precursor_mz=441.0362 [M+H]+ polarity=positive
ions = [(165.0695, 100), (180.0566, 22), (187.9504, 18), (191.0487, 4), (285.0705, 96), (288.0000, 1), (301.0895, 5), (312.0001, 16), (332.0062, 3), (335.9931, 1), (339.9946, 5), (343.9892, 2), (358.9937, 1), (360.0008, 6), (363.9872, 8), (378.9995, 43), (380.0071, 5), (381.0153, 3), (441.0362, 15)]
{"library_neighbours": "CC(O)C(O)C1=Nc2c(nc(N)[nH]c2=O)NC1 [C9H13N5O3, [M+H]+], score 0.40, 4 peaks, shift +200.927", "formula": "C17H15BrF2N4O3", "fragments": "378.9995 C15H10BrF2N4O+, 187.9504 C6H4BrFN+, 180.0566 C8H7FN3O+", "smiles": "Cn1cnc2c(F)c(Nc3ccc(Br)cc3F)c(C(=O)NOCCO)cc21", "name": "Binimetinib", "instrument": "Orbitrap ID-X", "collision_energy": "NCE 30"}
